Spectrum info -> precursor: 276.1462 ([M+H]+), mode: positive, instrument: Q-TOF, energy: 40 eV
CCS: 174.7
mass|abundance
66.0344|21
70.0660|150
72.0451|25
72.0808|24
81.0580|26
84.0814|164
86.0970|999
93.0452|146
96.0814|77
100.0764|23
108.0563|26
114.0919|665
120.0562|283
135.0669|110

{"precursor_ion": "C13H18N5O2+", "fragments": "120.0562 C6H6N3+, 114.0919 C6H12NO+, 86.0970 C5H12N+", "formula": "C13H17N5O2", "smiles": "Cc1cncnc1-c1noc(C2CN(C)CC(C)O2)n1"}
